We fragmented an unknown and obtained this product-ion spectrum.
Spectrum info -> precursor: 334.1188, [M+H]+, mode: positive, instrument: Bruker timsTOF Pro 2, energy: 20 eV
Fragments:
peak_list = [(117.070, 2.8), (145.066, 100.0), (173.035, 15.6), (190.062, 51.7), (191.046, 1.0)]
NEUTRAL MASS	333.1113
PRECURSOR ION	C19H16N3O3+
FRAGMENTS	190.062 C9H8N3O2+, 173.035 C9H5N2O2+, 145.066 C10H9O+
FORMULA	C19H15N3O3
RDBE	14
GROUPS	amide, benzene ring, furan
NAME	N-[1-(1-benzofuran-2-yl)ethyl]-4-oxo-1,4-dihydrocinnoline-3-carboxamide
SMILES	CC(NC(=O)c1n[nH]c2ccccc2c1=O)c1cc2ccccc2o1
